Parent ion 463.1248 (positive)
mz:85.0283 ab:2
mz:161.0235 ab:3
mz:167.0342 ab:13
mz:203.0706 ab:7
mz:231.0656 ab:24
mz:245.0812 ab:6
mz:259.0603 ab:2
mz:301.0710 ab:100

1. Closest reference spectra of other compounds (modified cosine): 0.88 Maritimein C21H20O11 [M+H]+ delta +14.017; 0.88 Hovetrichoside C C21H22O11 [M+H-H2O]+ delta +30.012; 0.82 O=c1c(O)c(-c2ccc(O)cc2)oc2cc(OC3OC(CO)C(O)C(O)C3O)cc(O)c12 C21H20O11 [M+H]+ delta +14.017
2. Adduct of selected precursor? [M+H]+
3. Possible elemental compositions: C12H24Cl2F4N6O4 (+0.7 ppm), C26H23ClN2O2S (+1.4 ppm), C22H22O11 (+2.8 ppm); 182 CHNOPSFCl formulas within 5 ppm
4. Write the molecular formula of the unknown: C22H22O11
5. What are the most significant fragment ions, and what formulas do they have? 301.0710 C16H13O6+; 167.0342 C8H7O4+; 161.0235 C9H5O3+
6. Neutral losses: C6H10O5 (an anhydrohexose) to 301.0710
7. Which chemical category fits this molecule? Isoflavonoids / O-methylated isoflavonoids
8. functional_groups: phenol, alcohol, methoxy, glycoside, benzene ring
9. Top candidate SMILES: COc1cc(O)c2c(=O)c(-c3ccc(O)cc3OC3OC(CO)C(O)C(O)C3O)coc2c1
10. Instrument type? Orbitrap ID-X
11. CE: merged NCE 15/20/60
